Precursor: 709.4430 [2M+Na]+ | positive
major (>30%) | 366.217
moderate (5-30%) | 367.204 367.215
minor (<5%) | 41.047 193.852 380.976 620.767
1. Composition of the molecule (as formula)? C20H29N3O2
2. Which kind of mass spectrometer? Bruker timsTOF Pro 2
3. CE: 60 eV
4. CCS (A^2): 257.5
